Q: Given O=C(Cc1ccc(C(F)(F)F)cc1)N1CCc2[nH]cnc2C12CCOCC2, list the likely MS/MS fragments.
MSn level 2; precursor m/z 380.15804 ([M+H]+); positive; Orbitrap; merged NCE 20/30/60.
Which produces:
<mz>119.06013 120.08058 132.06799 135.09154 147.09151 159.04144 159.09152 164.11821 177.10227 194.12871 350.14718 380.15754</mz>
<intensity>30 25 26 21 100 15 24 16 49 19 39 32</intensity>
<annotation>"C7H7N2+" "C8H10N+" "C8H8N2+" "C8H11N2+" "C9H11N2+" "C8H6F3+" "C10H11N2+" "C9H14N3+" "C10H13N2O+" "C10H16N3O+" "C18H19F3N3O+" "C19H21F3N3O2+"</annotation>
